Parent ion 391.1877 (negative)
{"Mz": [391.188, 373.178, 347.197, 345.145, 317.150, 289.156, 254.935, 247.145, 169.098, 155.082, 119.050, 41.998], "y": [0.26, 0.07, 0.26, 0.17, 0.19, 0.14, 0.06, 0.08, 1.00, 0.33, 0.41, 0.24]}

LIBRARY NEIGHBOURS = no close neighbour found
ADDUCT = [M-H]-
CANDIDATE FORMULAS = C11H30FN6O6P (+0.3 ppm), C20H28N2O6 (+0.6 ppm), C21H32N2OS2 (-1.6 ppm), C23H33ClOS (+2.3 ppm), C15H28F4N2O5 (+3.9 ppm); 44 CHNOPSFCl formulas within 5 ppm
FORMULA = C20H28N2O6
FRAGMENTS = 347.197 C19H27N2O4-; 169.098 C8H13N2O2-; 155.082 C7H11N2O2-; 119.050 C8H7O-; 41.998 CNO-
DIAGNOSTIC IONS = 41.998 = cyanate
RDBE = 8
SMILES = CCOC(=O)C1OC1C(=O)NC(CC(C)C)C(=O)NCCc1ccc(O)cc1
NAME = JPM-OEt
INSTRUMENT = Orbitrap ID-X
COLLISION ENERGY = stepped or merged NCE 20/30/60
